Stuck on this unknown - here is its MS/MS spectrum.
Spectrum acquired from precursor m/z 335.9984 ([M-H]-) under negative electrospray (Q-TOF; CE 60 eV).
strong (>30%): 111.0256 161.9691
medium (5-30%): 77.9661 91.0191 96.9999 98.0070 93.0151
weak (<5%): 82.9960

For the [M-H]- case the neutral comes to 335.9984 + 1.0073 = 337.0057 Da.
Taking C12H10F3NO3S2 from the 94 candidates at 10 ppm (+0.8 ppm error, RDBE 7).
With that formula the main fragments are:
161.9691 C4H4NO2S2-, loss of C8H5F3O
111.0256 C6H4FO-, loss of C6H5F2NO2S2
93.0151 C6H2F-, loss of C6H7F2NO3S2
91.0191 C6H3O-, loss of C6H6F3NO2S2
82.9960 C4H3S-, loss of C8H6F3NO3S
77.9661 NO2S-, loss of C12H9F3OS
Annotated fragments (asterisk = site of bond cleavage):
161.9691 *NS(=O)(=O)c1ccsc1
111.0256 *Oc1cccc(F)c1*
93.0151 *c1cccc(F)c1*
82.9960 *c1ccsc1
Confirmed: O=S(=O)(NCc1c(F)cccc1OC(F)F)c1ccsc1 (C12H10F3NO3S2).
